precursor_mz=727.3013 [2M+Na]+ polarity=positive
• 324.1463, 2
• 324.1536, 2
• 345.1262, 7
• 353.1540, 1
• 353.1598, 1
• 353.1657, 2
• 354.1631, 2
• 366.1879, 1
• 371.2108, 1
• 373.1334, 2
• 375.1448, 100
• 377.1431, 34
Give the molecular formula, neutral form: C18H25ClN2O3
Parent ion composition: C36H50Cl2N4NaO6+
MS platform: Bruker timsTOF Pro 2
Which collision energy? stepped 20/40/60 eV
CCS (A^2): 254.5
